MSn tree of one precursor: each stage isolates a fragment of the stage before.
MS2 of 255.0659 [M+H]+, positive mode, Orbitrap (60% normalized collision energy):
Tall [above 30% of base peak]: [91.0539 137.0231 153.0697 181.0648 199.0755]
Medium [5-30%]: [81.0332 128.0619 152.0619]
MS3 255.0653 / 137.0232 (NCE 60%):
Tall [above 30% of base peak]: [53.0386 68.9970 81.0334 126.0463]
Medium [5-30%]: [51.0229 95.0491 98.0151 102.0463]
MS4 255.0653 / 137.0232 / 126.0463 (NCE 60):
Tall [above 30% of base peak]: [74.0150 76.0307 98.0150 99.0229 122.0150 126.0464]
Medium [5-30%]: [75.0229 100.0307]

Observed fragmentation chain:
C15H11O4+, minus C8H6O gives C7H5O3+
formula: C15H10O4
np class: Shikimates and Phenylpropanoids / Flavonoids
smiles: O=C1C(=Cc2ccc(O)cc2)Oc2cc(O)ccc21
name: Hispidol
